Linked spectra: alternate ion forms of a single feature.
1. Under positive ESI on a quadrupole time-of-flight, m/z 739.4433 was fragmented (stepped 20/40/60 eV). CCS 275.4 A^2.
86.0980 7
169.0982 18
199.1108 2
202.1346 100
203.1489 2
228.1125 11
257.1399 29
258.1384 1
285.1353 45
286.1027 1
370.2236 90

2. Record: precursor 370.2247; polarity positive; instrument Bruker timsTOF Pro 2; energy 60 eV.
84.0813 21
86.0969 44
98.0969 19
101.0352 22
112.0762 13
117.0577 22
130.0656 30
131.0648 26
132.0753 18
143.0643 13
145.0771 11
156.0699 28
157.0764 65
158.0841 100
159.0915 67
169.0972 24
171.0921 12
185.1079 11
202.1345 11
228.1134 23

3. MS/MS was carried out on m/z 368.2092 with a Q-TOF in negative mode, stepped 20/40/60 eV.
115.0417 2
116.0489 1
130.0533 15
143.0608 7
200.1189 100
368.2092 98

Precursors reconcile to 369.2180 from 739.4433 as [2M+H]+; 369.2174 from 370.2247 as [M+H]+; 369.2165 from 368.2092 as [M-H]-.
Q: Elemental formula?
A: C20H27N5O2
Q: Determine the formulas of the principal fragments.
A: from the [M+H]+ precursor, 159.0915 C10H11N2+; 158.0841 C10H10N2+; 157.0764 C10H9N2+; 130.0656 C9H8N+; 86.0969 C5H12N+
Q: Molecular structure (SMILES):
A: O=C(CNC(=O)N1CCN(c2cccc3[nH]ccc23)CC1)N1CCCCC1
